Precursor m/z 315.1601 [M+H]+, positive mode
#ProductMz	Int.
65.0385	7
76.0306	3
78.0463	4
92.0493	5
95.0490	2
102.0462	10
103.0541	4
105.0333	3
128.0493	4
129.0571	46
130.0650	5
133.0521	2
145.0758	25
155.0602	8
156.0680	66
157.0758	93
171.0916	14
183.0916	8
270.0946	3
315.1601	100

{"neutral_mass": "314.1531", "candidate_formulas": "C12H28ClN2O3P (+0.7 ppm), C20H18N4 (-1.0 ppm), C9H23FN6O3S (-2.6 ppm), C17H27FS2 (-3.2 ppm); 19 CHNOPSFCl formulas within 5 ppm", "formula": "C20H18N4", "fragments": "183.0916 C12H11N2+, 171.0916 C11H11N2+, 157.0758 C10H9N2+, 156.0680 C10H8N2+, 155.0602 C10H7N2+, 145.0758 C9H9N2+, 130.0650 C9H8N+, 129.0571 C9H7N+", "rdbe": "14", "groups": "benzene ring; pyridine; imidazole", "smiles": "Cc1nc2ccccc2n1C1CN(c2ccnc3ccccc23)C1", "instrument": "Orbitrap ID-X, MSn scans merged into one pseudo-MS2", "collision_energy": "merged NCE 20/40/45/60"}
